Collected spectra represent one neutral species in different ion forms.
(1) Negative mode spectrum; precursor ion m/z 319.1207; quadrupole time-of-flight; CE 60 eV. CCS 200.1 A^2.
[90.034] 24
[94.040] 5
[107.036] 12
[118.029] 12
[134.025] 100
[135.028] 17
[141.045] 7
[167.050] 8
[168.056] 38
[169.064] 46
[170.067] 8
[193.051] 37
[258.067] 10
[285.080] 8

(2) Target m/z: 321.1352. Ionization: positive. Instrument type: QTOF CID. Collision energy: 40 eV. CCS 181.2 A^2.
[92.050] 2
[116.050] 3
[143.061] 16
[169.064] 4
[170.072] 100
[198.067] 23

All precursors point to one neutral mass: 320.1280 from 319.1207 as [M-H]-; 320.1279 from 321.1352 as [M+H]+.
1. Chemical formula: C18H16N4O2
2. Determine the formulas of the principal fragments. from the [M+H]+ precursor, 198.067 C11H8N3O+, 170.072 C10H8N3+
3. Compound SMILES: COc1ccccc1NC(=O)c1cccc(Nc2cnccn2)c1
4. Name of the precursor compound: N-(2-methoxyphenyl)-3-[(pyrazin-2-yl)amino]benzamide
